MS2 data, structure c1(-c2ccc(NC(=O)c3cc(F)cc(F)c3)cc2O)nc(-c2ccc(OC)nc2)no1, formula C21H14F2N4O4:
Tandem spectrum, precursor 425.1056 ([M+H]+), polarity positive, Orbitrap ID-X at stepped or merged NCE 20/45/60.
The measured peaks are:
+++ [>30%] | 425.1056	276.0468	151.0499	141.0143	137.0231	135.0550
++ [5-30%] | 220.0561	150.0661	136.0265	131.0302	121.0391	81.0330
